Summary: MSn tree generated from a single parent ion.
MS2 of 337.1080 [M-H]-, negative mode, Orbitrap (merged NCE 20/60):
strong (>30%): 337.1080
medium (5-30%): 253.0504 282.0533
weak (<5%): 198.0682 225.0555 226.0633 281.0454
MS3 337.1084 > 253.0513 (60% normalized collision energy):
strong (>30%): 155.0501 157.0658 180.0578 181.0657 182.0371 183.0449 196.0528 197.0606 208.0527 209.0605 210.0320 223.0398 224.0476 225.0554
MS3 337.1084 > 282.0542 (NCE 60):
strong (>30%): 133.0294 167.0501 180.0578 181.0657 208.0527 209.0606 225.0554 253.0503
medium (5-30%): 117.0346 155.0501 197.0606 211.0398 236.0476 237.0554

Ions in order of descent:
C20H17O5- -(C5H8O)-> C15H9O4-
C20H17O5- -(C4H7)-> C16H10O5-
Write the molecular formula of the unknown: C20H18O5. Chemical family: Phenylpropanoids and polyketides > Isoflavonoids. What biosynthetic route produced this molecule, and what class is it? Shikimates and Phenylpropanoids > Isoflavonoids. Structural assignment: CC(C)=CCc1c(O)cc(O)c2c(=O)c(-c3ccc(O)cc3)coc12. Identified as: Lupiwighteone.
